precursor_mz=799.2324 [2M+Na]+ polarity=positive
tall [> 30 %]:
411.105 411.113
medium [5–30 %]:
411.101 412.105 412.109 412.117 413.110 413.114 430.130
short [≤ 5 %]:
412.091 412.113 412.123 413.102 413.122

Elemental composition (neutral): C18H20N4O4S. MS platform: Bruker timsTOF Pro 2. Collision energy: 20 eV. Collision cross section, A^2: 264.5.
